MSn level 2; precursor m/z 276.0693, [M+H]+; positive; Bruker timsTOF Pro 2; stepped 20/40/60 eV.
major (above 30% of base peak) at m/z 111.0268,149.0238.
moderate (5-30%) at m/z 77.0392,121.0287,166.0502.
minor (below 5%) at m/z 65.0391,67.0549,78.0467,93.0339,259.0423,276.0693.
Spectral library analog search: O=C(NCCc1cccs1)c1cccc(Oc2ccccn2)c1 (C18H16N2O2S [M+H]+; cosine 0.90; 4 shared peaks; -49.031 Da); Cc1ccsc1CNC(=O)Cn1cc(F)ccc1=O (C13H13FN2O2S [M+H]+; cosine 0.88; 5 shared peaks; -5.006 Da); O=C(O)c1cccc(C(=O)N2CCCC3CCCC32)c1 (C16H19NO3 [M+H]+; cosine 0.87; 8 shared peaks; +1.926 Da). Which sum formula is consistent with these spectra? C14H13NO3S. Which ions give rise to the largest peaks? 149.0238 C8H5O3+, 121.0287 C7H5O2+, 111.0268 C6H7S+. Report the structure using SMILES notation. O=C(O)c1cccc(C(=O)NCCc2ccsc2)c1.
